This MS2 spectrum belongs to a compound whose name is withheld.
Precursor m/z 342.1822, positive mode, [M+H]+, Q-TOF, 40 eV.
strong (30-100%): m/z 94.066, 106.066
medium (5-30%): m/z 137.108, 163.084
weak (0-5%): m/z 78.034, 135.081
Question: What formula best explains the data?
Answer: C19H23N3O3
Question: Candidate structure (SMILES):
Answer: COc1cccc2c1OCC(NC(=O)N(C)CCc1ccccn1)C2
